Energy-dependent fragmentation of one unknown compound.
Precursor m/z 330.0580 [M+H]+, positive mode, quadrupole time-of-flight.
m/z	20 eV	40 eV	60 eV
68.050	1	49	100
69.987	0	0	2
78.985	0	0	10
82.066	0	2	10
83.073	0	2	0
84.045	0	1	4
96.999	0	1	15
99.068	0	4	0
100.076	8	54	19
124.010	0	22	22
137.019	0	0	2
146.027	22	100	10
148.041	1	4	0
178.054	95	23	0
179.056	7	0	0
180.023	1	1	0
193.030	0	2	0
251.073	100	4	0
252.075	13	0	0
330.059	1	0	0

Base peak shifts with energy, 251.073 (C11H13N3O2S+) first, then 68.050 (C4H6N+) at the top of the ramp.
Formula	C12H15N3O4S2
Smiles	C1C(OC)CN(S(C)(=O)=O)C1c1nc(-c2cccs2)no1
